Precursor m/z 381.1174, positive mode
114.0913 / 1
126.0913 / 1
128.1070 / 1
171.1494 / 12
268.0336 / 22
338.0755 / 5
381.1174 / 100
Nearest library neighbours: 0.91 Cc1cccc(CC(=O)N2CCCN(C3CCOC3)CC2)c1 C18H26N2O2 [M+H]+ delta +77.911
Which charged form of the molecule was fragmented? [M+H]+
Exact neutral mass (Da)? 380.1099
Empirical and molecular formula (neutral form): C18H25BrN2O2
Proposed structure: O=C(CCc1ccccc1Br)N1CCCN(C2CCOC2)CC1
Instrument: Orbitrap ID-X
Energy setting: 20% (normalized)
